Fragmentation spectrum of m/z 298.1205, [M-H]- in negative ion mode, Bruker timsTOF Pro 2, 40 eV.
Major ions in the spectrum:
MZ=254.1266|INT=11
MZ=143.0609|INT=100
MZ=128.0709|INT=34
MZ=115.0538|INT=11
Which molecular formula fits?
C16H17N3O3
Propose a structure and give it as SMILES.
O=C(O)C1CCCN(C(=O)c2c[nH]nc2-c2ccccc2)C1
